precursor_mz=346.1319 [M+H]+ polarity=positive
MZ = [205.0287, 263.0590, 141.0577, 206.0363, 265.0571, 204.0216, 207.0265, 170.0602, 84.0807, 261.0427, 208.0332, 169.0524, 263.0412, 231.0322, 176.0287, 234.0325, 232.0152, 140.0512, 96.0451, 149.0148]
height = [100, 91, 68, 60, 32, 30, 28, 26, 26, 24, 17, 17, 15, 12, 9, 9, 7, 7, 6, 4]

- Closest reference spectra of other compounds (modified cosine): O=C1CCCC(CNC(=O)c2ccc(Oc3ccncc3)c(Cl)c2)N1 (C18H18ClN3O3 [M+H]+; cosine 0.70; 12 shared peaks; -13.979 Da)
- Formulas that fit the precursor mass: C18H20ClN3O2 (+0.6 ppm), C15H24Cl2F3N (+2.4 ppm), C16H25ClNO3P (-4.2 ppm), C17H25Cl2NO2 (-4.7 ppm); 65 CHNOPSFCl formulas within 10 ppm
- MolecularFormula: C18H20ClN3O2
- Fragmentation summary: 263.0590 C13H12ClN2O2+; 261.0427 C13H10ClN2O2+; 231.0322 C12H8ClN2O+; 204.0216 C11H7ClNO+; 176.0287 C10H7ClN+; 170.0602 C11H8NO+; 141.0577 C10H7N+; 84.0807 C5H10N+
- Give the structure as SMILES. Clc1cc(C(=O)N(C)C2CCNCC2)ccc1Oc1ccncc1
- Compound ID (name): 3-chloro-N-methyl-N-(piperidin-4-yl)-4-(pyridin-4-yloxy)benzamide
- Which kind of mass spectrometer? Bruker timsTOF Pro 2
- Collision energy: 60 eV
- Collision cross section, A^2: 195.3
